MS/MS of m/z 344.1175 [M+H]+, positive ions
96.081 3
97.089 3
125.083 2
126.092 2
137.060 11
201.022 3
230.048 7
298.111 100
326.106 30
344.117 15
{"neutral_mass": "343.1090", "candidate_formulas": "C16H17N5O2S (-0.2 ppm), C24H13N3 (-2.1 ppm), C15H21NO6S (+3.7 ppm), C13H16ClF2N7 (-6.3 ppm); 65 CHNOPSFCl formulas within 10 ppm", "formula": "C15H21NO6S", "fragments": "326.106 C15H20NO5S+; 298.111 C14H20NO4S+; 230.048 C9H12NO4S+; 201.022 C8H9O4S+; 137.060 C8H9O2+; 96.081 C6H10N+", "groups": "carboxylic acid; methoxy; sulfonamide; benzene ring; piperidine", "smiles": "COc1cc(OC)cc(S(=O)(=O)N2CCC(C(=O)O)C(C)C2)c1", "instrument": "Bruker timsTOF Pro 2", "collision_energy": "20 eV", "ccs": "175.1"}
